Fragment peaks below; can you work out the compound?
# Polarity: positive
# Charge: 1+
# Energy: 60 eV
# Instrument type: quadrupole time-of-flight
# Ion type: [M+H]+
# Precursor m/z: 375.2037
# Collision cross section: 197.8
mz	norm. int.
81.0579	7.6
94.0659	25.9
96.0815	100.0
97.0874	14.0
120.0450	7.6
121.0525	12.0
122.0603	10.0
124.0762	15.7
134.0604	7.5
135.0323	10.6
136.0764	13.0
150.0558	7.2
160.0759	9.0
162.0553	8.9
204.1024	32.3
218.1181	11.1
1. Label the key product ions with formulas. 204.1024 C12H14NO2+; 96.0815 C6H10N+; 94.0659 C6H8N+
2. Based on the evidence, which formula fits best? C19H26N4O4
3. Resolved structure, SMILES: COc1ccccc1NC(=O)C1CCN(Cc2nc(C(C)OC)no2)CC1
4. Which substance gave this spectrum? 1-{[3-(1-methoxyethyl)-1,2,4-oxadiazol-5-yl]methyl}-N-(2-methoxyphenyl)piperidine-4-carboxamide
